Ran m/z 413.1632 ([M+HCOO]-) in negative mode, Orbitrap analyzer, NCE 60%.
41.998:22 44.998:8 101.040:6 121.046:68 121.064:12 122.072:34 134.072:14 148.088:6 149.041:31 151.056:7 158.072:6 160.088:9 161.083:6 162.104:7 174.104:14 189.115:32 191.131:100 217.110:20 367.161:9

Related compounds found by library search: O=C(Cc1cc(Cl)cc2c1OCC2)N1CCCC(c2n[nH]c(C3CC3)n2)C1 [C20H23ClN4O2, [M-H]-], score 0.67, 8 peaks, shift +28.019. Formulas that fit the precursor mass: C20H21FN4O2 (+0.4 ppm), C13H21FN10S (-1.5 ppm), C9H24ClF3N8O2 (-3.5 ppm), C13H18F2N10O (+4.6 ppm); 36 CHNOPSFCl formulas within 5 ppm. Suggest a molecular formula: C20H21FN4O2. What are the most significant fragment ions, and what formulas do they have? 191.131 C10H15N4-, 189.115 C10H13N4-, 149.041 C9H6FO-, 122.072 C6H8N3-, 121.046 C8H6F-. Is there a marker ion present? 41.998 = cyanate. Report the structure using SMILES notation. Cc1c(C(=O)N2CCCC(c3n[nH]c(C4CC4)n3)C2)oc2ccc(F)cc12.
